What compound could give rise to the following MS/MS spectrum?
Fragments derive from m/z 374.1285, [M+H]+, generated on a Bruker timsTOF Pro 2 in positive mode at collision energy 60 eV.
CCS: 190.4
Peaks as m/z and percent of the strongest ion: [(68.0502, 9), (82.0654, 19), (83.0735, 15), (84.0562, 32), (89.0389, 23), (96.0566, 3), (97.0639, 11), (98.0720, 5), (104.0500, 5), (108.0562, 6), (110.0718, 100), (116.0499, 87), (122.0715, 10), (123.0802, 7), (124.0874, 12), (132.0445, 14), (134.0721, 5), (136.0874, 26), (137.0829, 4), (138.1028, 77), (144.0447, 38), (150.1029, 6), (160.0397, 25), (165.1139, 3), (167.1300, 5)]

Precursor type [M+H]+; M(neutral) = 374.1285 - 1.0073 = 373.1212 Da.
Of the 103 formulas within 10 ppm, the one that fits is C17H19N5O3S (+1.0 ppm, RDBE 11).
So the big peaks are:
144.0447 C9H6NO+, loss of C8H14N4O2S
138.1028 C7H12N3+, loss of C10H8N2O3S
136.0874 C7H10N3+, loss of C10H10N2O3S
116.0499 C8H6N+, loss of C9H14N4O3S
110.0718 C5H8N3+, loss of C12H12N2O3S
84.0562 C3H6N3+, loss of C14H14N2O3S
82.0654 C5H8N+, loss of C12H12N4O3S
Formula C17H19N5O3S - structure Cn1cnnc1C1CCCN(S(=O)(=O)c2ccc3[nH]c(=O)ccc3c2)C1.
